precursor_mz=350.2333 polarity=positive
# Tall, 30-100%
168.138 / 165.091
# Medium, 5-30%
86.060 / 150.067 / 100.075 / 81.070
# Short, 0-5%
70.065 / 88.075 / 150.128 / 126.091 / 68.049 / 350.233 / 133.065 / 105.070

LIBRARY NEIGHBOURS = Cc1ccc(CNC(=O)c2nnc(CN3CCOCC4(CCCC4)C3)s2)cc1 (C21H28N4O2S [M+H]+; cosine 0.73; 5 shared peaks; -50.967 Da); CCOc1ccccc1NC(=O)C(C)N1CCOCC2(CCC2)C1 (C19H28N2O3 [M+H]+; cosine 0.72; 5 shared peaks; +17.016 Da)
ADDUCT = [M+H]+
FORMULA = C20H31NO4
FRAGMENTS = 168.138 C10H18NO+, 165.091 C10H13O2+, 86.060 C4H8NO+
CLASS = Phenols / Tyrosols and derivatives
SMILES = c1cc(OC)c(OC)cc1CCOC1CCCCC1N1CCC(O)C1
NAME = Vernakalant
INSTRUMENT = Orbitrap ID-X
COLLISION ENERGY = 45% (normalized)
